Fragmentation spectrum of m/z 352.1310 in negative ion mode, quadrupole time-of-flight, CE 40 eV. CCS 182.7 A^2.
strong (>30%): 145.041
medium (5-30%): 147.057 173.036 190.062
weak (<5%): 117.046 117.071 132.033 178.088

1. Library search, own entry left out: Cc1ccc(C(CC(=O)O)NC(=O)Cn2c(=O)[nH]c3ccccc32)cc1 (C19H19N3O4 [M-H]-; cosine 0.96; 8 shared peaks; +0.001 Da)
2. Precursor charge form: [M-H]-
3. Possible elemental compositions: C19H19N3O4 (+2.0 ppm), C19H22ClF2NO (+7.0 ppm), C10H18F3N9S (+7.0 ppm); 64 CHNOPSFCl formulas within 10 ppm
4. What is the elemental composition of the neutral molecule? C19H19N3O4
5. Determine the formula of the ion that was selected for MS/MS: C19H18N3O4-
6. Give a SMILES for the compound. Cc1ccccc1C(CC(=O)O)NC(=O)Cn1c(=O)[nH]c2ccccc21
